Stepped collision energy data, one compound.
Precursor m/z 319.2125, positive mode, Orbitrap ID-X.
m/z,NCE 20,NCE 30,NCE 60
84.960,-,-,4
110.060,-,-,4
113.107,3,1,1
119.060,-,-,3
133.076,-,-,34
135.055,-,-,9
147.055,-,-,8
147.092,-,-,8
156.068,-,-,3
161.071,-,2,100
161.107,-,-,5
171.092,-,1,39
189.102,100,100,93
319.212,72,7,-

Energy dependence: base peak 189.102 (C11H13N2O+) at low CE -> 161.071 (C9H9N2O+) at high CE.
1. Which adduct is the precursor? [M+H]+
2. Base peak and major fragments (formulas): 189.102 C11H13N2O+; 171.092 C11H11N2+; 161.071 C9H9N2O+; 133.076 C8H9N2+
3. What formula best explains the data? C17H26N4O2
4. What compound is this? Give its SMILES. O=C(c1cccnc1N1CCCCC1)N1CCN(CCO)CC1
